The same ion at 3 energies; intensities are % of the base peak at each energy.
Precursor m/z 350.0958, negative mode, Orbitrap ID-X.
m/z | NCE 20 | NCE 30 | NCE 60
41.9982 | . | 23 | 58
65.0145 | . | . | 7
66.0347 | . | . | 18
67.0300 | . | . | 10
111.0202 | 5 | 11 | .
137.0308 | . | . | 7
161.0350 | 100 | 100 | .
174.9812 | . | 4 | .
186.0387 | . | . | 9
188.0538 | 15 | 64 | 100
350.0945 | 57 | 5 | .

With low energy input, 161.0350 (C8H5N2O2-) is the prominent product ion; with high energy input, 188.0538 (C11H10NS-) is.
Adduct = [M-H]-
Fragments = 188.0538 C11H10NS-, 161.0350 C8H5N2O2-, 66.0347 C4H4N-, 41.9982 CNO-
Formula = C19H17N3O2S
Smiles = NC(=O)c1cccc(NC(=O)c2c(-n3cccc3)sc3c2CCC3)c1
